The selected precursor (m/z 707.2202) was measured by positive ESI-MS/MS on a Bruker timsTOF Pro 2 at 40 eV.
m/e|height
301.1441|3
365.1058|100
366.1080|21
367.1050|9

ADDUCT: [2M+Na]+
NEUTRAL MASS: 342.1150
FORMULA: C17H18N4O2S
